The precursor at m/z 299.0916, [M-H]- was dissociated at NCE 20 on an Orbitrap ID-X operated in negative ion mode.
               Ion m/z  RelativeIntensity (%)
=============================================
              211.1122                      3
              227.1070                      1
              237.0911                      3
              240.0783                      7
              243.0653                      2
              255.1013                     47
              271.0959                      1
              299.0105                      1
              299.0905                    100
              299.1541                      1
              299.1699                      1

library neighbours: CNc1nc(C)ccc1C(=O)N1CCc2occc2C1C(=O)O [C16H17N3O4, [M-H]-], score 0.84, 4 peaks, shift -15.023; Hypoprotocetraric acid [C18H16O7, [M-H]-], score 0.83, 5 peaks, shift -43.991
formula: C17H16O5
precursor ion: C17H15O5-
fragments: 255.1013 C16H15O3-, 240.0783 C15H12O3-
smiles: Cc1cc(O)c(C)c2c1Oc1c(C)c(O)cc(C)c1C(=O)O2
